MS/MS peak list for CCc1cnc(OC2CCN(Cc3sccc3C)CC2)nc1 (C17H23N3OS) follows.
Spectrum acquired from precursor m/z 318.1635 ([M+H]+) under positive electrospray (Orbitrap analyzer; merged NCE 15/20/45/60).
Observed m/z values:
111.026 100 C6H7S+
235.090 31
318.163 24 C17H24N3OS+
194.100 23 C11H16NS+
248.122 16 C13H18N3S+
205.079 8
70.065 4 C4H8N+
219.059 3
125.071 2 C6H9N2O+
